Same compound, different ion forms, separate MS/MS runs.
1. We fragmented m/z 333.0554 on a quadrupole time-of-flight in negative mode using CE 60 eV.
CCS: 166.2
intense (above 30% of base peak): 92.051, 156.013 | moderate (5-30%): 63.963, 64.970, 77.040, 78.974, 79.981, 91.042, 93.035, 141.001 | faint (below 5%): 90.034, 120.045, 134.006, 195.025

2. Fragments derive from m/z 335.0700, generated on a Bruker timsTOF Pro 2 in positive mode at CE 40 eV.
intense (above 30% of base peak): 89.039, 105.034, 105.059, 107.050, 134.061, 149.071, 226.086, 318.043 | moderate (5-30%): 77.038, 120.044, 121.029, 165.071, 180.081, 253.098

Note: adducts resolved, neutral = 334.0627 from 333.0554 as [M-H]-; 334.0627 from 335.0700 as [M+H]+.
Question: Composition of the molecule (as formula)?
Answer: C15H14N2O5S
Question: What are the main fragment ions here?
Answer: from the [M-H]- precursor, 156.013 C6H6NO2S-; 141.001 C6H5O2S-; 93.035 C6H5O-; 92.051 C6H6N-; 77.040 C6H5-
Question: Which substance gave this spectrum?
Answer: 4-{[(3-carbamoylphenyl)methyl]sulfamoyl}benzoic acid
Question: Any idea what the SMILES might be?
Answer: C(N)(=O)c1cccc(CNS(=O)(=O)c2ccc(C(=O)O)cc2)c1
